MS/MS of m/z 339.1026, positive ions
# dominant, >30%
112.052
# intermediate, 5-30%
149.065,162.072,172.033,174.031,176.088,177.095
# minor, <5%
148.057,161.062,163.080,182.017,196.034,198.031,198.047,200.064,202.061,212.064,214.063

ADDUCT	[M+H]+
FORMULA	C15H16ClFN4O2
PRECURSOR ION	C15H17ClFN4O2+
FRAGMENTS	177.095 C11H12FN+, 176.088 C11H11FN+, 172.033 C8H8ClFN+, 162.072 C10H9FN+, 149.065 C9H8FN+
RDBE	9
SMILES	Cc1c(F)cc(Cl)c2c1CCCN2C(=O)Cn1ncn(C)c1=O
INSTRUMENT	Bruker timsTOF Pro 2
COLLISION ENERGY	60 eV
CCS	172.2
